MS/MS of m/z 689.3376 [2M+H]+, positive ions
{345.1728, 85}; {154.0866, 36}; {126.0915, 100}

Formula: C18H21FN4O2
Fragments: 154.0866 C8H12NO2+, 126.0915 C7H12NO+
Smiles: CCC(C(=O)Nc1ccc(-n2cc(C)cn2)c(F)c1)N1CCCC1=O
Instrument: Bruker timsTOF Pro 2
Collision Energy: stepped 20/40/60 eV
Ccs: 256.5
